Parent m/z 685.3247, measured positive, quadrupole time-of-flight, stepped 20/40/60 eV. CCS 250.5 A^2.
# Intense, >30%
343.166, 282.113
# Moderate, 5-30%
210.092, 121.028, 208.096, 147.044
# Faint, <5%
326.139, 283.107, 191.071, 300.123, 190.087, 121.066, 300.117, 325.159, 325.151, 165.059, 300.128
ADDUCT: [2M+H]+
NEUTRAL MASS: 342.1580
FORMULA: C19H22N2O4
FRAGMENTS: 343.166 C19H23N2O4+, 282.113 C17H16NO3+, 210.092 C14H12NO+, 208.096 C11H14NO3+, 121.028 C7H5O2+
SMILES: Cc1cccc(NC(=O)C(C)Oc2cccc(C(=O)NCCO)c2)c1
